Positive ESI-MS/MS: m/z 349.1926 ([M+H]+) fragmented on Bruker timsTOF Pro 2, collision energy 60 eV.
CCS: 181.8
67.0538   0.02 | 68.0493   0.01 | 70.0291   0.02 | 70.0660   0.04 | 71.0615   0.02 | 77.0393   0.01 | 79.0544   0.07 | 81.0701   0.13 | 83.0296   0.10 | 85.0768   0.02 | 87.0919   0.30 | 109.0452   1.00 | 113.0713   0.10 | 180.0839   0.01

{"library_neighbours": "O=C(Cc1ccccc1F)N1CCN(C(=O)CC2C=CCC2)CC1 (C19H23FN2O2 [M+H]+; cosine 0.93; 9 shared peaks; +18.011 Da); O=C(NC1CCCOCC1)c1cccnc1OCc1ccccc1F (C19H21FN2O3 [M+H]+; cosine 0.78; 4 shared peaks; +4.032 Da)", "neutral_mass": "348.1849", "formula": "C19H25FN2O3", "fragments": "109.0452 C7H6F+, 87.0919 C4H11N2+, 81.0701 C6H9+", "diagnostic_ions": "109.0452 = fluorobenzyl", "smiles": "O=C(Cc1cccc(F)c1)N1CCN(C(=O)CC2(O)CCCC2)CC1"}
